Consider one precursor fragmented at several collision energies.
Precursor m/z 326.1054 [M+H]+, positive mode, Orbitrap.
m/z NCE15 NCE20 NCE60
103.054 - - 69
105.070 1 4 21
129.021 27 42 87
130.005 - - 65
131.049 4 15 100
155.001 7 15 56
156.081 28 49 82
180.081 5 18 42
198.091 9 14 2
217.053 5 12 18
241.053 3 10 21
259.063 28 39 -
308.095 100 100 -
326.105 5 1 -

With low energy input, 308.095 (C18H15ClN3+) is the prominent product ion; with high energy input, 131.049 (C9H7O+) is.
1. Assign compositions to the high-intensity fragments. 308.095 C18H15ClN3+, 259.063 C14H12ClN2O+, 241.053 C14H10ClN2+, 198.091 C13H12NO+, 180.081 C13H10N+, 156.081 C11H10N+, 155.001 C6H4ClN2O+, 131.049 C9H7O+
2. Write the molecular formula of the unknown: C18H16ClN3O
3. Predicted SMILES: O=C(CC(c1ccccc1)n1cccc1)Nc1ccc(Cl)cn1
